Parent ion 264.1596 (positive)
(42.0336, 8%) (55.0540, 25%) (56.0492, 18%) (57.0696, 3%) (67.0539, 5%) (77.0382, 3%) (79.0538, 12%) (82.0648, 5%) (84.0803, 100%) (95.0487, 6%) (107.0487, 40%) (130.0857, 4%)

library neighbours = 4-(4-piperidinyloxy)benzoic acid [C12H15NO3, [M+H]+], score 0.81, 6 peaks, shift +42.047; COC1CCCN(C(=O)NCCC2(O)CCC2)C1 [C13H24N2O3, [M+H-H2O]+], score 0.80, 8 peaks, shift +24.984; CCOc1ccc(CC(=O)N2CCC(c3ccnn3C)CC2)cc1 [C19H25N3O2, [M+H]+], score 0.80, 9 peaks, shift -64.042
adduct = [M+H]+
formula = C15H21NO3
fragments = 107.0487 C7H7O+, 95.0487 C6H7O+, 84.0803 C5H10N+, 79.0538 C6H7+, 67.0539 C5H7+, 56.0492 C3H6N+, 55.0540 C4H7+, 42.0336 C2H4N+
smiles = CCOC(=O)CN1Cc2ccccc2OC(C)(C)C1
instrument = Orbitrap ID-X
collision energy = NCE 60%
